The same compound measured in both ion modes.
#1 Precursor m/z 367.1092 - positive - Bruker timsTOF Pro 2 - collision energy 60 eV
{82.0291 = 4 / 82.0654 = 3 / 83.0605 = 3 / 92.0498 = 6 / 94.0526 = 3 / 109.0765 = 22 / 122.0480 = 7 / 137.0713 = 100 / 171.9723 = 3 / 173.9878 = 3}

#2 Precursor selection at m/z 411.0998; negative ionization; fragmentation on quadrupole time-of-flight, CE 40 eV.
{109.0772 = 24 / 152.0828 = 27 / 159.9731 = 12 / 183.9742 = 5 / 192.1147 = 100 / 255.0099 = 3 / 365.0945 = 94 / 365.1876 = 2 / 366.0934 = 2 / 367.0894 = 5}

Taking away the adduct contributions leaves 366.1019 from 367.1092 as [M+H]+, 366.1016 from 411.0998 as [M+HCOO]-.
Predicted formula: C17H20Cl2N4O
Identify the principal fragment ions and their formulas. from the [M+HCOO]- precursor, 365.0945 C17H19Cl2N4O-, 192.1147 C10H14N3O-, 159.9731 C6H4Cl2N-, 152.0828 C7H10N3O-, 109.0772 C6H9N2-
Proposed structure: CCc1nn(C)cc1C(=O)NC1CCN(c2ccc(Cl)cc2Cl)C1
